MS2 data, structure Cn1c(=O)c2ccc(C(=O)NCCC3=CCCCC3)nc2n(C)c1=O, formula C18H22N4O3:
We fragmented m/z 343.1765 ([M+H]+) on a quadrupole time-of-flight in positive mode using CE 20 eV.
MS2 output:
{"ms2": [[67.0543,77,"C5H7+"],[109.1013,449,"C8H13+"],[190.0612,21,"C9H8N3O2+"],[218.0561,91,"C10H8N3O3+"],[235.0834,999,"C10H11N4O3+"],[247.0828,212,"C11H11N4O3+"],[343.1769,449,"C18H23N4O3+"]]}
CCS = 184.6
